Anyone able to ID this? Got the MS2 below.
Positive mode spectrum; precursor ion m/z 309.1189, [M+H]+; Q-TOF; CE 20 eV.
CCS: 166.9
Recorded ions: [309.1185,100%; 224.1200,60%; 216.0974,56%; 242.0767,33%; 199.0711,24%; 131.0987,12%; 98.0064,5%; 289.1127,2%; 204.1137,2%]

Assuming [M+H]+, what neutral mass results? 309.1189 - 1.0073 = 308.1116 Da.
41 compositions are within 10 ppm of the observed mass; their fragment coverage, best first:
C14H17FN4OS +3.0 ppm, 100%
C13H19ClF2N2O2 +4.3 ppm, 100%
C12H19F2N2O3P +4.8 ppm, 100%
C14H17FN4OS or C13H19ClF2N2O2? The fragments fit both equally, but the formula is C14H17FN4OS (+3.0 ppm, RDBE 8).
The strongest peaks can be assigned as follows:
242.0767 C10H13FN3OS+, loss of C4H5N
224.1200 C11H15FN3O+, loss of C3H3NS
216.0974 C9H15FN3S+, loss of C5H3NO
199.0711 C9H12FN2S+, loss of C5H6N2O
131.0987 C6H12FN2+, loss of C8H6N2OS
98.0064 C4H4NS+, loss of C10H14FN3O
Substructures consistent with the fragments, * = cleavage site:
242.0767 *C(=O)NCC1CC(F)CN1Cc1nccs1
224.1200 *CN1CC(F)CC1CNC(=O)c1ccc[nH]1
216.0974 *NCC1CC(F)CN1Cc1nccs1
199.0711 *CC1CC(F)CN1Cc1nccs1
The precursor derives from N-{[(2S,4S)-4-fluoro-1-[(1,3-thiazol-2-yl)methyl]pyrrolidin-2-yl]methyl}-1H-pyrrole-2-carboxamide (C14H17FN4OS), SMILES O=C(NCC1CC(F)CN1Cc1nccs1)c1ccc[nH]1.
Isomers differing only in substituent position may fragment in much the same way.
